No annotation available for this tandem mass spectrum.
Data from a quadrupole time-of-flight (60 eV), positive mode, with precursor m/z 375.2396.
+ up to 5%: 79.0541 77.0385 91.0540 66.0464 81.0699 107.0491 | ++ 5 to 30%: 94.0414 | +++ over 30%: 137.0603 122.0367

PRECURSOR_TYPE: [M+H]+
From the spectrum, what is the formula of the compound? C20H30N4O3
Propose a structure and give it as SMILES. N1(Cc2ccc(OC(C)C)c(OC)c2)CCN(Cc2noc(CC)n2)CC1
